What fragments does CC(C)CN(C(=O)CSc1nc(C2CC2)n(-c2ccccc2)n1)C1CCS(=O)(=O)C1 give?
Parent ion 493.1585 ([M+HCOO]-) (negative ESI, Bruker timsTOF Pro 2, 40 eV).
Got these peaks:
medium [5-30%]: 329.147, 200.088
large [above 30% of base peak]: 216.065, 216.060 [C11H10N3S-], 200.082
